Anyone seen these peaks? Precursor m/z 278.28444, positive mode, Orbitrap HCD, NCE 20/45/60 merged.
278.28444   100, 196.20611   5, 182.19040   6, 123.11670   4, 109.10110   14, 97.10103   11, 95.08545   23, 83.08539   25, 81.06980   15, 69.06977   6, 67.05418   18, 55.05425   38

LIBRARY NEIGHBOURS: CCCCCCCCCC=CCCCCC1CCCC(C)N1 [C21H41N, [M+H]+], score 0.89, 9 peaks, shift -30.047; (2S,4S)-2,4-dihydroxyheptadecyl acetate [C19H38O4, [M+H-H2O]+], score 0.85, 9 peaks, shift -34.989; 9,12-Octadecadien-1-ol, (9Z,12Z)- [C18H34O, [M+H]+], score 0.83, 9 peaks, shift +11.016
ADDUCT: [M+H]+
FORMULA: C19H35N
FRAGMENTS: 95.08545 C7H11+, 83.08539 C6H11+, 81.06980 C6H9+, 67.05418 C5H7+, 55.05425 C4H7+
RDBE: 3
CLASS: Organoheterocyclic compounds > Piperidines
SMILES: C1CCC(C(CC2CCCCN2)C2CCCCC2)CC1
NAME: Perhexiline
